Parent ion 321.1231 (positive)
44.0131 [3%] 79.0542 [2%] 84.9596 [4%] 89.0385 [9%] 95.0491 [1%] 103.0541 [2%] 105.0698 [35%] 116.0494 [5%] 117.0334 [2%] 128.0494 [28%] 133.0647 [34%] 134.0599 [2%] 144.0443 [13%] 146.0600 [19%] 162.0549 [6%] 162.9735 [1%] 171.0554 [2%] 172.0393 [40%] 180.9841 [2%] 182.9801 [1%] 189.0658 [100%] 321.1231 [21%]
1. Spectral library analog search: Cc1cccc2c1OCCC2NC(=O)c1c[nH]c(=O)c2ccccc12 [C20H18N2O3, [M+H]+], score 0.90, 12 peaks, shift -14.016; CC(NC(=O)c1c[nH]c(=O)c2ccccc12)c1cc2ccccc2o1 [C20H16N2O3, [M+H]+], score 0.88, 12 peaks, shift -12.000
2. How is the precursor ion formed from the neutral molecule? [M+H]+
3. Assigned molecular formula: C19H16N2O3
4. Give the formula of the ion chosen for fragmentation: C19H17N2O3+
5. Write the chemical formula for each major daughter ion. 189.0658 C10H9N2O2+; 172.0393 C10H6NO2+; 146.0600 C9H8NO+; 144.0443 C9H6NO+; 133.0647 C9H9O+; 128.0494 C9H6N+; 105.0698 C8H9+; 89.0385 C7H5+
6. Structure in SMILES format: CC1Oc2ccccc2C1NC(=O)c1c[nH]c(=O)c2ccccc12
7. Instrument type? Orbitrap ID-X
8. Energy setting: NCE 20/30/60 merged
